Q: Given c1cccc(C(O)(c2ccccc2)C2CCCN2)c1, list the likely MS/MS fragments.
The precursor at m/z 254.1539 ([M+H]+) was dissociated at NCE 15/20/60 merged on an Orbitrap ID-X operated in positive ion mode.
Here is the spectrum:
91.054|8 [C7H7+] 115.054|4 [C9H7+] 117.057|8 [C8H7N+] 130.065|35 [C9H8N+] 152.062|2 158.096|6 [C11H12N+] 165.070|3 [C13H9+] 167.086|9 [C13H11+] 178.078|5 [C14H10+] 179.086|6 [C14H11+] 191.086|2 [C15H11+] 206.097|4 [C15H12N+] 208.112|3 [C15H14N+] 236.143|100 [C17H18N+] 254.154|12 [C17H20NO+]
